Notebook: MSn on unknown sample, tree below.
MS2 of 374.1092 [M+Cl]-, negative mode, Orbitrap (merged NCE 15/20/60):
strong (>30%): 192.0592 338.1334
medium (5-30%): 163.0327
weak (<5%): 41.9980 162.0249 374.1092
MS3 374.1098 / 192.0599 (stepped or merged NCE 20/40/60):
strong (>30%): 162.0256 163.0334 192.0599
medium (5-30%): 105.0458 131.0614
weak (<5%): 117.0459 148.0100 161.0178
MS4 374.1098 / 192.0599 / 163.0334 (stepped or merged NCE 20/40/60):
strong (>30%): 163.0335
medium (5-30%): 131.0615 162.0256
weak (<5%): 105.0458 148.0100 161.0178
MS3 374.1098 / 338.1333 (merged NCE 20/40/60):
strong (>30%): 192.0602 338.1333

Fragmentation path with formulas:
C19H21ClN3OS-, minus C10H11ClO gives C9H10N3S-, minus CH3N gives C8H7N2S-
C19H21ClN3OS-, minus ClH gives C19H20N3OS-
Formula: C19H21N3OS
Smiles: CCC(C(=O)NCCc1ncc(-c2cccs2)[nH]1)c1ccccc1
